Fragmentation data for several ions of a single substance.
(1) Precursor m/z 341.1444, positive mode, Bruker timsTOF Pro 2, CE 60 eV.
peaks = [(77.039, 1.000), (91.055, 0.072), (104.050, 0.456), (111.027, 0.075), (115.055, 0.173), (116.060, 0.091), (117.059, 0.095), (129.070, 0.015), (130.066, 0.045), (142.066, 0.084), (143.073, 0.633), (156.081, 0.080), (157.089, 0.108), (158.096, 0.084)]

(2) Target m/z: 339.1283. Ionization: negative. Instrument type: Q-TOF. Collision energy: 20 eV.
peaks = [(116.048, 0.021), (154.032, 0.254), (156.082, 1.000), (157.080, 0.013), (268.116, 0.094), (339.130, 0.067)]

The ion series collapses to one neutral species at 340.1371 from 341.1444 as [M+H]+, 340.1356 from 339.1283 as [M-H]-.
Which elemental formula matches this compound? C18H20N4OS. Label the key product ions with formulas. from the [M-H]- precursor, 154.032 C7H8NOS-. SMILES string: CC(C(=O)NC(C)(C)c1cn(-c2ccccc2)nn1)c1cccs1.
